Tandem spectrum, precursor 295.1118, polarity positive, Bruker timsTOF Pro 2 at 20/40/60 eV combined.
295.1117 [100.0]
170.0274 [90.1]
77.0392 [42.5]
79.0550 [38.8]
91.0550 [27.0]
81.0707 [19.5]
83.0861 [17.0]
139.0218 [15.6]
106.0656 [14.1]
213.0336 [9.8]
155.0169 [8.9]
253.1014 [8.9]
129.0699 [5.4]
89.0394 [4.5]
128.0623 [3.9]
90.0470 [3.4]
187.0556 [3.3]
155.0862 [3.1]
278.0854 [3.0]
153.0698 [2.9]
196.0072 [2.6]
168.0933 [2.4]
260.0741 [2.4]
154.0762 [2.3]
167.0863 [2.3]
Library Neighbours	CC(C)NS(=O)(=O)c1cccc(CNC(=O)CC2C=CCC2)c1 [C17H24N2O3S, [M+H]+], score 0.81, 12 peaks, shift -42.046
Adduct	[M+H]+
Formula	C14H18N2O3S
Groups	amide; sulfonamide; benzene ring
Smiles	C(=O)(CC1C=CCC1)NCc1cccc(S(N)(=O)=O)c1
